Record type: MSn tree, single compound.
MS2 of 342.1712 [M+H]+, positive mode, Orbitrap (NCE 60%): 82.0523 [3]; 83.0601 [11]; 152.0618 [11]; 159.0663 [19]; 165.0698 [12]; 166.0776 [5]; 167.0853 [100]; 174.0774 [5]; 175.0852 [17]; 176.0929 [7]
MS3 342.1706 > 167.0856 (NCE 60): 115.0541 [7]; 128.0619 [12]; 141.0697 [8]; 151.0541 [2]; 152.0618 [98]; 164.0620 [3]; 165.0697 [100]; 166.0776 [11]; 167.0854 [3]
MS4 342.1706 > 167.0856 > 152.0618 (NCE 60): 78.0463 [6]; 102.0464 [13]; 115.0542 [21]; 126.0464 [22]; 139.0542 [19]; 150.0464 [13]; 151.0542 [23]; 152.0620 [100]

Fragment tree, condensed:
C21H20N5+ -(C8H9N5)-> C13H11+ -(CH3)-> C12H8+
{"formula": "C21H19N5", "smiles": "Cc1nccn1-c1cc(NC(c2ccccc2)c2ccccc2)ncn1"}
